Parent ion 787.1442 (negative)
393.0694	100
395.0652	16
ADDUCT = [2M-H]-
FORMULA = C18H19ClN2O4S
INSTRUMENT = Bruker timsTOF Pro 2
COLLISION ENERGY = 20 eV
CCS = 265.7
